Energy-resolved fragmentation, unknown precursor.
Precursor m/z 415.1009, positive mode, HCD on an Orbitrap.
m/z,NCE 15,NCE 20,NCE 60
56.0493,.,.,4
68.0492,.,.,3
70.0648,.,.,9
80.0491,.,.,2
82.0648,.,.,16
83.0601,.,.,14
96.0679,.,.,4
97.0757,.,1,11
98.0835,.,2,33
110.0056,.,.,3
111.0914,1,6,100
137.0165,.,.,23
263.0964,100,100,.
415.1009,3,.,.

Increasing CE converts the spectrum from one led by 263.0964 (C12H15N4OS+) to one led by 111.0914 (C6H11N2+).
By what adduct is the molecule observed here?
[M+H]+
Peak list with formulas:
263.0964 C12H15N4OS+, 137.0165 C6H5N2S+, 111.0914 C6H11N2+, 98.0835 C5H10N2+, 97.0757 C5H9N2+, 83.0601 C4H7N2+, 82.0648 C5H8N+
Proposed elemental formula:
C18H18N6O2S2
Which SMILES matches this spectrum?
c1cc(-c2noc(CN3CCN(Cc4nc(-c5ccsc5)no4)CC3)n2)cs1
